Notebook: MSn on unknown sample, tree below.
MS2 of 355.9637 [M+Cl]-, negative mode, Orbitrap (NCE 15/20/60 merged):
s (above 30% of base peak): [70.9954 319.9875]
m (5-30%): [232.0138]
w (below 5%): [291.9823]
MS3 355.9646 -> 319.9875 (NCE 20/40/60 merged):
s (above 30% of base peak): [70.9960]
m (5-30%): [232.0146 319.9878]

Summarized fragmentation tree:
C11H7Cl2F3N3OS- -(ClH)-> C11H6ClF3N3OS-
Question: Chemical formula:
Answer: C11H7ClF3N3OS
Question: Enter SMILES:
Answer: Cc1nnsc1C(=O)Nc1cc(C(F)(F)F)ccc1Cl
